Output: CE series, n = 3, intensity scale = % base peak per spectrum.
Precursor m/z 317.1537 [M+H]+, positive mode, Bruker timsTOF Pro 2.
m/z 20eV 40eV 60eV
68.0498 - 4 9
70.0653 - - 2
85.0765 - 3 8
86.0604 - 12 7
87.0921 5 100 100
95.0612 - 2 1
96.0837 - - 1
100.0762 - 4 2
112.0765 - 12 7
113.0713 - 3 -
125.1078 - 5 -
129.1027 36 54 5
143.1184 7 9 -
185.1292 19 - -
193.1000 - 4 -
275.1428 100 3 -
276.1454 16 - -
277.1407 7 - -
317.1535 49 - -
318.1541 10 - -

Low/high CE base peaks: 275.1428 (C12H23N2O3S+) / 87.0921 (C4H11N2+).
fragments: 275.1428 C12H23N2O3S+, 185.1292 C9H17N2O2+, 129.1027 C6H13N2O+, 112.0765 C6H10NO+, 87.0921 C4H11N2+, 86.0604 C4H8NO+
formula: C14H24N2O4S
smiles: CC(=O)N1CCN(C(=O)C(C)S(=O)(=O)C2CCCC2)CC1
